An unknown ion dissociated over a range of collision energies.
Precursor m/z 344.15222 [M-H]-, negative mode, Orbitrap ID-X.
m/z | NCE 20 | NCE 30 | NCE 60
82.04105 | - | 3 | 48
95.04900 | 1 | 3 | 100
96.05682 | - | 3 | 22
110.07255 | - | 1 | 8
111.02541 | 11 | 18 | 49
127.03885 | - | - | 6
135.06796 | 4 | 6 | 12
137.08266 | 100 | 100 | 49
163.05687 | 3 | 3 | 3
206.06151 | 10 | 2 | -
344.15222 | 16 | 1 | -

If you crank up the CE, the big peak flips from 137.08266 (C6H9N4-) to 95.04900 (C4H5N3-).
Q: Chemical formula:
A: C17H20FN5O2
Q: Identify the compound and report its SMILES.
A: Cc1nc2n(n1)CCN(C(=O)NC1CCCOc3cc(F)ccc31)C2
